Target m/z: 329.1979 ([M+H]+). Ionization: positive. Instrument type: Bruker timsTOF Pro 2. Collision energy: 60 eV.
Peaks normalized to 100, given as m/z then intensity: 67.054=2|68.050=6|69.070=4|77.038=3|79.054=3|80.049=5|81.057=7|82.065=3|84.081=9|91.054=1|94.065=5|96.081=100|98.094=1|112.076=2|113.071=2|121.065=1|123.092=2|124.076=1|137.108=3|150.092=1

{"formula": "C18H24N4O2", "smiles": "O=C(CN1CCCC1Cn1cccn1)NCCOc1ccccc1", "name": "N-(2-phenoxyethyl)-2-{2-[(1H-pyrazol-1-yl)methyl]pyrrolidin-1-yl}acetamide"}
